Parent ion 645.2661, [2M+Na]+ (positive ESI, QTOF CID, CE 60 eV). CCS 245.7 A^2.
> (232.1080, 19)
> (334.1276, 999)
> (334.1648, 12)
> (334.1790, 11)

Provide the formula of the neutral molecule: C16H17N5O2
Fragment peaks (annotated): 334.1276 C16H17N5NaO2+
Functional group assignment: amide; alcohol; pyridine; pyrazole; pyrimidine
Candidate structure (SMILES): n1cccc(-c2ccnc3c(C(=O)NC(C)CCO)cnn23)c1
